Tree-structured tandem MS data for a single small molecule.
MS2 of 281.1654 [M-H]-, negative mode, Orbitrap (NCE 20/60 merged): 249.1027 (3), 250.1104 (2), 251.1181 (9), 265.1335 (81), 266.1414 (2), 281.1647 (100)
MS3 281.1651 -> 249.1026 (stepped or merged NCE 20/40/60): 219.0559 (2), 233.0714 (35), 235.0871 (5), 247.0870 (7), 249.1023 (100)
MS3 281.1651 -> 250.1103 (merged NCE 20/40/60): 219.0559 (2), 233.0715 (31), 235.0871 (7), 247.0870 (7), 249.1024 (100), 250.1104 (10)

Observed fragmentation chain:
C18H21N2O- -(C2H8)-> C16H13N2O-
C18H21N2O- -(C2H7)-> C16H14N2O-
What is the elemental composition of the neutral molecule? C18H22N2O. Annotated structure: CC(C)(C)c1cc(C=C(C#N)C#N)cc(C(C)(C)C)c1O. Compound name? Malonoben.
